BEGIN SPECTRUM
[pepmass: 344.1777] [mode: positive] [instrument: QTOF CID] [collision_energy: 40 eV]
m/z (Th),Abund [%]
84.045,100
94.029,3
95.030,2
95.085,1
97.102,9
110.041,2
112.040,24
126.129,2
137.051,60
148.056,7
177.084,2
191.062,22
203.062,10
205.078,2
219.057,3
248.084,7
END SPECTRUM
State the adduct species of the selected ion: [M+NH4]+
Candidate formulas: C12H19FN8S (+0.4 ppm), C16H20F2N2O3 (-1.0 ppm), C19H22N2OS (-4.3 ppm); 45 CHNOPSFCl formulas within 10 ppm
What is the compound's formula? C16H20F2N2O3
Structure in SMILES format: O=C(CCc1cc(F)ccc1F)NCCC(=O)N1CCOCC1
Name: 3-(2,5-difluorophenyl)-N-[3-(morpholin-4-yl)-3-oxopropyl]propanamide
